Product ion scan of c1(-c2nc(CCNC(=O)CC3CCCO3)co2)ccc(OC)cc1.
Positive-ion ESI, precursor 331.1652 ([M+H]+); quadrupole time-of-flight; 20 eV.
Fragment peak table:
  190.0869;3% [C11H12NO2+]
  202.0871;100% [C12H12NO2+]
  219.1134;6% [C12H15N2O2+]
  313.1549;6% [C18H21N2O3+]
  331.1657;74% [C18H23N2O4+]
CCS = 181.9
